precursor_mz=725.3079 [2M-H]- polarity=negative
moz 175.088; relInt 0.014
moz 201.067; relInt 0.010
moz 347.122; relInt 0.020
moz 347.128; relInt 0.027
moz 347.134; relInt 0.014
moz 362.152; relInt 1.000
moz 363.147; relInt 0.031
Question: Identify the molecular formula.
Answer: C21H21N3O3
Question: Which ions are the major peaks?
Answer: 362.152 C21H20N3O3-
Question: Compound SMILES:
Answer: COc1ccc2[nH]cc(CC(=O)Nc3cccc(NC(=O)C4CC4)c3)c2c1
Question: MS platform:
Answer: Bruker timsTOF Pro 2
Question: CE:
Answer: 40 eV
Question: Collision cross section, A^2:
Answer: 260.0
